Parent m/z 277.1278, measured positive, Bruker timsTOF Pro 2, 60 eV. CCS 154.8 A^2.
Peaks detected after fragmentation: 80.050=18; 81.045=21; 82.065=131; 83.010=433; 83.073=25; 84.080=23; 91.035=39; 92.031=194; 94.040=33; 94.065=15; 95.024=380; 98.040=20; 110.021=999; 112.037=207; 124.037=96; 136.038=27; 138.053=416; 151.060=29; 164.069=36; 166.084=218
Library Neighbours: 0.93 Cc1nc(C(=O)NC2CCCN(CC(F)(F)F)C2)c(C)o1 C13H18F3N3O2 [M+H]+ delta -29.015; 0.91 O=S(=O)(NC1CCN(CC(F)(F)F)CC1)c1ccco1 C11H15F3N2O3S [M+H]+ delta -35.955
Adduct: [M+H]+
Neutral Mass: 276.1198
Candidate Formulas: C13H19ClF2N2 (+0.1 ppm), C11H15F3N4O (+2.6 ppm), C13H16N4O3 (-6.2 ppm), C14H14F2N4 (+6.8 ppm); 19 CHNOPSFCl formulas within 10 ppm
Formula: C11H15F3N4O
Groups: amide, tertiary amine, piperidine, pyrazole, trifluoromethyl
Smiles: O=C(NC1CCCN(CC(F)(F)F)C1)c1cc[nH]n1
Name: N-[1-(2,2,2-trifluoroethyl)piperidin-3-yl]-1H-pyrazole-3-carboxamide
